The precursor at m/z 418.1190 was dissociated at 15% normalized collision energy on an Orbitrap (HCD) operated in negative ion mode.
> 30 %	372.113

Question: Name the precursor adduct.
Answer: [M+HCOO]-
Question: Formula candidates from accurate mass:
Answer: C17H19N5O3S (-0.2 ppm), C15H21FN3O5P (+1.4 ppm), C12H22F3N5OS2 (-2.7 ppm), C11H25Cl2N7OS (-2.8 ppm), C12H19F4N5O2S (+3.3 ppm); 49 CHNOPSFCl formulas within 5 ppm
Question: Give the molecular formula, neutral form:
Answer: C17H19N5O3S
Question: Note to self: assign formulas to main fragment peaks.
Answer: 372.113 C17H18N5O3S-
Question: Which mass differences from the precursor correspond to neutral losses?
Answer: CH2O2 (formic acid from the adduct) to 372.113
Question: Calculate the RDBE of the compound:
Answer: 11
Question: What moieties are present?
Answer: amide; nitrile; sulfonamide; benzene ring; piperidine; imidazole
Question: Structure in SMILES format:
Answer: C1CC(C(=O)Nc2cccc(C#N)c2)CCN1S(=O)(=O)c1cn(C)cn1
